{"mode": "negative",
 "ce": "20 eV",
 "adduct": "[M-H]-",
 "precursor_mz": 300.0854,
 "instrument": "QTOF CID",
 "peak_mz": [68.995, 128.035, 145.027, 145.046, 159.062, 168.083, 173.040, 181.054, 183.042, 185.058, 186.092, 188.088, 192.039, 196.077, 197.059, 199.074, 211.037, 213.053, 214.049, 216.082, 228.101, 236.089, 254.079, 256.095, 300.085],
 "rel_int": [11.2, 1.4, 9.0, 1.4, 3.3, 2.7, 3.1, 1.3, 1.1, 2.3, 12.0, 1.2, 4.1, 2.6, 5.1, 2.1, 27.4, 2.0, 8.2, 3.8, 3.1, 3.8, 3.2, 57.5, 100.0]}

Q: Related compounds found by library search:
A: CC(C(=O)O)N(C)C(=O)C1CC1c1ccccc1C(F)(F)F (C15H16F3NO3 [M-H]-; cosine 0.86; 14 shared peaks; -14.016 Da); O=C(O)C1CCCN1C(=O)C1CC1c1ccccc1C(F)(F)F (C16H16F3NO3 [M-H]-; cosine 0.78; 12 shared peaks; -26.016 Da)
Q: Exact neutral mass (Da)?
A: 301.0926
Q: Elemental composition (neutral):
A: C14H14F3NO3
Q: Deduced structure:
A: CN(CC(=O)O)C(=O)C1CC1c1ccccc1C(F)(F)F
